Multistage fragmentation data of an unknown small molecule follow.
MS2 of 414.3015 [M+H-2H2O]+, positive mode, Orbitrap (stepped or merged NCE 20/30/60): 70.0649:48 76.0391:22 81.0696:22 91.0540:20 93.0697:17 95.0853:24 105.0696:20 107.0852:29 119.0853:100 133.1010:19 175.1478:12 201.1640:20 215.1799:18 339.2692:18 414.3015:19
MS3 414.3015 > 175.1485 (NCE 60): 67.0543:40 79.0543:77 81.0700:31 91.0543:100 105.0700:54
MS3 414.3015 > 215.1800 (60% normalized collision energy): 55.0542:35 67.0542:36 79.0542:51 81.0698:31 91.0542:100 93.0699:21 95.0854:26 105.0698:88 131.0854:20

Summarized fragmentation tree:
C26H40NO3+ -(C13H21NO3)-> C13H19+
C26H40NO3+ -(C10H17NO3)-> C16H23+
FORMULA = C26H43NO5
CLASS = Bile acids, alcohols and derivatives
SMILES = C(=O)(CCC(C)C1CCC2C3C(O)CC4CC(O)CCC4(C)C3CCC12C)NCC(=O)O
MAIN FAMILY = Hominidae
